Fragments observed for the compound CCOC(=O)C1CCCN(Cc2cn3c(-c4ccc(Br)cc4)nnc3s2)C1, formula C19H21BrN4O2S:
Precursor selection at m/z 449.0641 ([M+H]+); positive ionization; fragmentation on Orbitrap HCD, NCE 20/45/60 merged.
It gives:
strong (>30%): 83.9902 111.0011 142.0863 170.1176 291.9538 449.0644
medium (5-30%): 58.9950 68.9793 70.9949 99.0011 99.0440 127.0753 156.1019 221.9662 279.9539
weak (<5%): 44.9794 56.9794 86.9898 158.1175 293.9696
